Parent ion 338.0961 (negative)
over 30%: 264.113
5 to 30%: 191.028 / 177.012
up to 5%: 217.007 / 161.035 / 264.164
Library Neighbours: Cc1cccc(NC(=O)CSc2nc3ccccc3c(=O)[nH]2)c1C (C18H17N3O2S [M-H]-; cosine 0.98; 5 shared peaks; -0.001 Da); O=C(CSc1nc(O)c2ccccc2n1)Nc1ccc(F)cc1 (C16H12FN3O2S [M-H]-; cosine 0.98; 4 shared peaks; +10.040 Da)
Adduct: [M-H]-
Candidate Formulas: C18H17N3O2S (-2.3 ppm), C11H19F5NO3P (+3.3 ppm), C26H13N (-4.2 ppm); 39 CHNOPSFCl formulas within 5 ppm
Formula: C18H17N3O2S
Smiles: Cc1cccc(C)c1NC(=O)CSc1nc(=O)c2ccccc2[nH]1
Instrument: Orbitrap ID-X
Collision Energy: 30% (normalized)
